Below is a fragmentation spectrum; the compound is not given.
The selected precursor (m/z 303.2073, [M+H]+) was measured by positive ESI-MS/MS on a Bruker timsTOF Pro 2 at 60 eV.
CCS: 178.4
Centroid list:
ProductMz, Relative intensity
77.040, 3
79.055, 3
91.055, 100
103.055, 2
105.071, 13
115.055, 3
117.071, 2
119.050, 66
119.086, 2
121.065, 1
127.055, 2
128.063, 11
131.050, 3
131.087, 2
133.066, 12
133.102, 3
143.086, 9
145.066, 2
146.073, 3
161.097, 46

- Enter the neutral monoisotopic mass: 302.1994
- What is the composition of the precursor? C18H27N2O2+
- Determine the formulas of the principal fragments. 161.097 C11H13O+, 119.050 C8H7O+, 91.055 C7H7+
- Propose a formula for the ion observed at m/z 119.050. C8H7O+
- Loss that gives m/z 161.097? C7H14N2O
- Do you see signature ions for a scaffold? 91.055 = benzyl/tropylium; 77.040 = phenyl
- Which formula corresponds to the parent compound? C18H26N2O2
- Ring/double-bond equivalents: 7
- Detected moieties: amide, tertiary amine, benzene ring, piperidine
- Annotated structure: CC(=O)NC1CCN(Cc2ccc3c(c2)CC(C)(C)O3)CC1
